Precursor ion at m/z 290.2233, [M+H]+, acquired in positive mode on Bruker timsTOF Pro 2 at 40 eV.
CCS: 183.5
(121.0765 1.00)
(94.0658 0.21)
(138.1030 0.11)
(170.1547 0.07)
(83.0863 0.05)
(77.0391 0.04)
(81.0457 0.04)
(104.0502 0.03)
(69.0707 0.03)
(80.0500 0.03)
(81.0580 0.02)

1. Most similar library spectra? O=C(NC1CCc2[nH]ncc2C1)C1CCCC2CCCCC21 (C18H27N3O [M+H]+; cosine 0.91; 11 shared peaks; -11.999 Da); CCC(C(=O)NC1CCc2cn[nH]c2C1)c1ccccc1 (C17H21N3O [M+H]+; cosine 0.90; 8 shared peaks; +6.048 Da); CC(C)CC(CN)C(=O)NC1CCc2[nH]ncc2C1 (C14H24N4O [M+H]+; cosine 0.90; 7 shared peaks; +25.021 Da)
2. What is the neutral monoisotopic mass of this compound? 289.2154
3. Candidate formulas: C14H28FN3O2 (-1.8 ppm), C17H27N3O (+2.1 ppm), C15H32NO2P (-3.6 ppm), C10H24FN9 (+7.4 ppm), C14H31N3OS (-9.5 ppm); 6 CHNOPSFCl formulas within 10 ppm
4. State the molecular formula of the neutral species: C17H27N3O
5. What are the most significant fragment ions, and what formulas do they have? 170.1547 C10H20NO+, 138.1030 C7H12N3+, 121.0765 C7H9N2+, 104.0502 C7H6N+, 94.0658 C6H8N+, 83.0863 C6H11+, 81.0457 C4H5N2+, 77.0391 C6H5+
6. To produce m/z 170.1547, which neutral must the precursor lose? C7H8N2
7. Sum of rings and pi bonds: 6
8. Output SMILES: CC(C)C1CCC(C(=O)NC2CCc3[nH]ncc3C2)CC1
